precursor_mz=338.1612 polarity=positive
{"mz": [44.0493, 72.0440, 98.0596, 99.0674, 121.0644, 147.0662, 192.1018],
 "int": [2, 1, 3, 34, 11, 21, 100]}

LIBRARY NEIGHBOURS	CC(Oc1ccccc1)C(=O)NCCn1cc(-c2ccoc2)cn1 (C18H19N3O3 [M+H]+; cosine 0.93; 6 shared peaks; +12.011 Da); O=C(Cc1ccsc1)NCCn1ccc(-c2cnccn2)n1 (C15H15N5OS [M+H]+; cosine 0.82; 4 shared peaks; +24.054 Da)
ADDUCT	[M+H]+
CANDIDATE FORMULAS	C18H19N5O2 (+0.1 ppm), C11H24F4N3O2P (-0.9 ppm), C13H22F3N5S (-2.6 ppm), C12H25Cl2N7 (-2.7 ppm); 19 CHNOPSFCl formulas within 5 ppm
FORMULA	C18H19N5O2
SMILES	CC(Oc1ccccc1)C(=O)NCCn1ccnc1-c1cnccn1
INSTRUMENT	Orbitrap ID-X
COLLISION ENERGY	30% (normalized)
